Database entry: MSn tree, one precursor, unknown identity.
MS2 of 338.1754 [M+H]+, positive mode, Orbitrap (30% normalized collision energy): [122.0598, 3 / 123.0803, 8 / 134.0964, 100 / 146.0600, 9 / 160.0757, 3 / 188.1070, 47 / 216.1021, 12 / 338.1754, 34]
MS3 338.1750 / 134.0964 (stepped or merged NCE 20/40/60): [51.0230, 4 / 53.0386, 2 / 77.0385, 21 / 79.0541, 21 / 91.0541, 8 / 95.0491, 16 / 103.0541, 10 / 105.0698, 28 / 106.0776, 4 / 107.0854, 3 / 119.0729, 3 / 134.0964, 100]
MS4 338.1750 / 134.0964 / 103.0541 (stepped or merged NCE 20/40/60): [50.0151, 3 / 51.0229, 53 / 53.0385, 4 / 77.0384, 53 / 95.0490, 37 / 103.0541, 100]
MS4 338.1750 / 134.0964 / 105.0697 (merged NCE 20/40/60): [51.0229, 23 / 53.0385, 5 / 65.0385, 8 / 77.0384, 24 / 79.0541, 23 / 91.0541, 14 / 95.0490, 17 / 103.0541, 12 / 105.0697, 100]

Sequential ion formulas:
C21H24NO3+, minus C12H12O3 gives C9H12N+, minus CH5N gives C8H7+
C21H24NO3+, minus C12H12O3 gives C9H12N+, minus CH3N gives C8H9+
1. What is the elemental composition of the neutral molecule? C21H23NO3
2. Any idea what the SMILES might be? c1cc(N2CC(C(=O)Oc3cc(C)ccc3C)CC2=O)c(C)cc1C
